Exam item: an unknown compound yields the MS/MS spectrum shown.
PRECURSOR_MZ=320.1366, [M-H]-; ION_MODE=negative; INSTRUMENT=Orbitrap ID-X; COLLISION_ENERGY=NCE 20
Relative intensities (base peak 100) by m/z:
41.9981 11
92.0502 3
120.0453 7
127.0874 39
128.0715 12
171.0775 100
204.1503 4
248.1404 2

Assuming [M-H]-, subtracting the adduct gives 320.1366 + 1.0073 = 321.1439 Da for the neutral.
Filtering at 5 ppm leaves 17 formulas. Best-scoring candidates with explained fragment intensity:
C14H19N5O4 +0.5 ppm, 100%
C11H20FN5O5 -3.0 ppm, 98%
C12H24N3O5P -4.6 ppm, 99%
Rather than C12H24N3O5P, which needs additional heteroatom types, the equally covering C14H19N5O4 is selected (+0.5 ppm, RDBE 8).
Fragment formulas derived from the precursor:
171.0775 C7H11N2O3-, loss of C7H7N3O
128.0715 C6H10NO2-, loss of C8H8N4O2
127.0874 C6H11N2O-, loss of C8H7N3O3
120.0453 C7H6NO-, loss of C7H12N4O3
41.9981 CNO-, loss of C13H18N4O3; cyanate
Formula C14H19N5O4 - structure [N-]=[N+]=Nc1ccccc1COC(=O)NCCCCC(N)C(=O)O.
